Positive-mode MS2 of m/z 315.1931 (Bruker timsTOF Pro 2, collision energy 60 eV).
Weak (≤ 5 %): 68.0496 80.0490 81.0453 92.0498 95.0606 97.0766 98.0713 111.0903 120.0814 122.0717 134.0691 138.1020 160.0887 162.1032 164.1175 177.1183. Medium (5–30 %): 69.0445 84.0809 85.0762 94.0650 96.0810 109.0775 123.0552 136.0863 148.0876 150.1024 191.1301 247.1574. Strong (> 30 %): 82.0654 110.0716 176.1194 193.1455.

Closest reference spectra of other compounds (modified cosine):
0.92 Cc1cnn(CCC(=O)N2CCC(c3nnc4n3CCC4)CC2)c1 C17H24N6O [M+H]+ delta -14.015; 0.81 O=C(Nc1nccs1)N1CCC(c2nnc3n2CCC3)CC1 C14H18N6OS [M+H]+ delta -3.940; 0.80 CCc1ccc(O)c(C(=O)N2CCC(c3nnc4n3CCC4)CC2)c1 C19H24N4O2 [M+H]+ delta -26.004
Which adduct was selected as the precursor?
[M+H]+
Neutral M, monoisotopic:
314.1855
Which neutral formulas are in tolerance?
C18H25F3O (+0.2 ppm), C16H22N6O (+1.0 ppm), C11H22F4N6 (+5.1 ppm), C10H24F2N6O3 (-6.3 ppm), C18H28F2S (-6.9 ppm); 23 CHNOPSFCl formulas within 10 ppm
Give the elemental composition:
C16H22N6O
Precursor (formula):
C16H23N6O+
Characteristic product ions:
84.0809 = tetrahydropyridinium (piperidine type)
Annotated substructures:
amide, piperidine, pyrazole
Structure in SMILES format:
O=C(CCn1cccn1)N1CCC(c2nnc3n2CCC3)CC1
